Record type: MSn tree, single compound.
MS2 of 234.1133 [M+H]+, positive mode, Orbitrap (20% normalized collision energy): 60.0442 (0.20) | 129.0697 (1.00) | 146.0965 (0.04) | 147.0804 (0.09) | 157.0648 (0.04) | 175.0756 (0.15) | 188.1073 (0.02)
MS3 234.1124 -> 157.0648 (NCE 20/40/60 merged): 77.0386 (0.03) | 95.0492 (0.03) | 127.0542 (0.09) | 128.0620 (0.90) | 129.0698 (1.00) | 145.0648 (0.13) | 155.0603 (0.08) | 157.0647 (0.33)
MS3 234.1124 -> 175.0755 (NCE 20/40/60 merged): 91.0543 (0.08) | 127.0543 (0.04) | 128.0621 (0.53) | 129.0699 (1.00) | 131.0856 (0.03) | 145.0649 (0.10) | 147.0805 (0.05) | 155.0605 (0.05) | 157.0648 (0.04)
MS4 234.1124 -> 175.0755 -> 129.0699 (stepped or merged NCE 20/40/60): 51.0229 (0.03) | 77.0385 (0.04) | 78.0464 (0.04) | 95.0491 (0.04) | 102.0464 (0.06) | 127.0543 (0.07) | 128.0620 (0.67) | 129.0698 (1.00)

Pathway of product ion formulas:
C13H16NO3+ -(C2H7NO2)-> C11H9O+
C13H16NO3+ -(C2H5NO)-> C11H11O2+ -(CH2O2)-> C10H9+
- MolecularFormula: C13H15NO3
- Structure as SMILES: CC(=O)NC1(C(=O)O)CCCc2ccccc21
